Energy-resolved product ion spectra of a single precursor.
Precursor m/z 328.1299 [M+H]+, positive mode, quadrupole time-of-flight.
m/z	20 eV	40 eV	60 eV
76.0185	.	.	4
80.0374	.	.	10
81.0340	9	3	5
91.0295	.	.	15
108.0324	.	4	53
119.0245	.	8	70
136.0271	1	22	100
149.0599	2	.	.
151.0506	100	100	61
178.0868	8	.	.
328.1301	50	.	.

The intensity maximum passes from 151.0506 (C7H7N2O2+) at low energy to 136.0271 (C6H4N2O2+) at high energy.
- Assign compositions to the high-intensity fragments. 151.0506 C7H7N2O2+, 136.0271 C6H4N2O2+, 119.0245 C6H3N2O+, 108.0324 C5H4N2O+, 91.0295 C5H3N2+
- Deduce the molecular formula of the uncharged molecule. C17H17N3O4
- Identify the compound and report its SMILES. COc1ccc(NC(=O)N(Cc2ccco2)Cc2ccco2)cn1
